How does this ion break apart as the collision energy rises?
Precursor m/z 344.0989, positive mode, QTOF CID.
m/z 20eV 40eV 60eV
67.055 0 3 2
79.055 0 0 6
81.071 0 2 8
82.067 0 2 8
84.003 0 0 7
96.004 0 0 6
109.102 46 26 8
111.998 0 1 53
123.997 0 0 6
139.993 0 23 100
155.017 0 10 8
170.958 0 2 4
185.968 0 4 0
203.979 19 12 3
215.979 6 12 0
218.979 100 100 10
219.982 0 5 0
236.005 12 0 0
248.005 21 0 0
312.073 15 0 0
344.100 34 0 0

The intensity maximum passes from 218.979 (C7H7O4S2+) at low energy to 139.993 (C6H4O2S+) at high energy.
Question: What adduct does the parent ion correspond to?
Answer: [M+H]+
Question: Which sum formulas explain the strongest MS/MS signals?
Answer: 312.073 C14H18NO3S2+; 248.005 C8H10NO4S2+; 236.005 C7H10NO4S2+; 218.979 C7H7O4S2+; 215.979 C7H6NO3S2+; 203.979 C6H6NO3S2+; 155.017 C7H7O2S+; 139.993 C6H4O2S+
Question: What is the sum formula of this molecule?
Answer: C15H21NO4S2
Question: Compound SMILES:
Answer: COC(=O)c1scc(C)c1S(=O)(=O)NCCC1=CCCCC1
